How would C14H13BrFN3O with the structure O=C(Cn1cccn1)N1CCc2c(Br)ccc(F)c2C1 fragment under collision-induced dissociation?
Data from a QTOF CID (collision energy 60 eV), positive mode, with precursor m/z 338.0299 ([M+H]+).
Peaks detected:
strong (>30%): 81.045 [C4H5N2+] 134.053 [C9H7F+] 148.056 [C9H7FN+]
medium (5-30%): 122.053 [C8H7F+] 133.044 [C9H6F+] 136.069 [C9H9F+] 149.063 [C9H8FN+] 162.072 [C10H9FN+] 212.956 227.981 [C9H8BrFN+]
